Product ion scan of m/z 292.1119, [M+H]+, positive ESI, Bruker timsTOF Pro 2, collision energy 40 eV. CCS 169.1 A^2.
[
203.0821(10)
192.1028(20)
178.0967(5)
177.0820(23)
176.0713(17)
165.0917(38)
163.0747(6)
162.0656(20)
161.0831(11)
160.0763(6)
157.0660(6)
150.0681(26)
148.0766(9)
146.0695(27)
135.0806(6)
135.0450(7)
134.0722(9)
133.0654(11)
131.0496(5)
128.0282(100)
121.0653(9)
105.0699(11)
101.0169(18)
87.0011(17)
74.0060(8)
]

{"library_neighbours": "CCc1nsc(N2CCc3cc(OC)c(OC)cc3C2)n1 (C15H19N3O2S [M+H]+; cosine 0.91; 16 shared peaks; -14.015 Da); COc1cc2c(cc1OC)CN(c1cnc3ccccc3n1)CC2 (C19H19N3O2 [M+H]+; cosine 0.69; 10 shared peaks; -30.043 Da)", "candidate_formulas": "C8H16F3N3O5 (+1.4 ppm), C14H17N3O2S (+1.6 ppm), C11H21ClF3NS (+3.7 ppm), C16H18ClNO2 (+6.9 ppm); 36 CHNOPSFCl formulas within 10 ppm", "formula": "C14H17N3O2S", "precursor_ion": "C14H18N3O2S+", "fragments": "192.1028 C11H14NO2+, 176.0713 C10H10NO2+, 165.0917 C10H13O2+, 161.0831 C10H11NO+, 128.0282 C4H6N3S+, 105.0699 C8H9+, 101.0169 C3H5N2S+, 87.0011 C2H3N2S+", "smiles": "COc1cc2c(cc1OC)CN(c1nc(C)ns1)CC2"}
